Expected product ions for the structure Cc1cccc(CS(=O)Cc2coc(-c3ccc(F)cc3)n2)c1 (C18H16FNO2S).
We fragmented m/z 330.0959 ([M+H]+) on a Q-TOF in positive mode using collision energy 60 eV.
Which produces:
- 75.0234 6
- 77.0392 22
- 79.0547 18
- 91.0546 3
- 95.0292 5
- 101.0390 58
- 103.0546 18
- 105.0705 100
- 121.0452 86
- 122.0419 32
- 148.0560 14
- 177.0585 3
